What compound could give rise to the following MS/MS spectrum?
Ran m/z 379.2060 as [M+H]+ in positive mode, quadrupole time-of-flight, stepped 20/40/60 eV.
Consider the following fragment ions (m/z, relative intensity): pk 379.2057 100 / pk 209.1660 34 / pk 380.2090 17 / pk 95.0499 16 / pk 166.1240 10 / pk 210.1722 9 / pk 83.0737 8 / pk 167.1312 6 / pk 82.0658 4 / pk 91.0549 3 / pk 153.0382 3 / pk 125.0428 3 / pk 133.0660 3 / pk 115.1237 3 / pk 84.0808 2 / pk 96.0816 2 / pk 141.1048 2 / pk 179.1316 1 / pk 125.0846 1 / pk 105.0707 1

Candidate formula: C20H30N2O3S. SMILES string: CNCC1CCN(C(=O)C2(S(=O)(=O)c3cc(C)ccc3C)CCCC2)C1.
